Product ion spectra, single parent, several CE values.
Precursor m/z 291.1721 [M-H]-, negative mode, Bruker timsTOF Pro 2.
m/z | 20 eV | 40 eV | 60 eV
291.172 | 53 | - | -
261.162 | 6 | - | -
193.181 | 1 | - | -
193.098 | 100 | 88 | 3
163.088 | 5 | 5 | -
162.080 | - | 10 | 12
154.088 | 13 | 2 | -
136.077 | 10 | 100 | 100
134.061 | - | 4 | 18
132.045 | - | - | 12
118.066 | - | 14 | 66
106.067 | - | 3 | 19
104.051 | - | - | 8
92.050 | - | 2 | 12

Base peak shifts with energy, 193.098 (C10H13N2O2-) first, then 136.077 (C8H10NO-) at the top of the ramp.
What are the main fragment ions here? 193.098 C10H13N2O2-, 162.080 C9H10N2O-, 154.088 C8H12NO2-, 136.077 C8H10NO-, 134.061 C8H8NO-, 132.045 C8H6NO-, 118.066 C8H8N-, 106.067 C7H8N-
Molecular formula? C16H24N2O3
Best-matching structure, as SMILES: CC(C)CCC(=O)NCC(=O)Nc1ccc(CCO)cc1
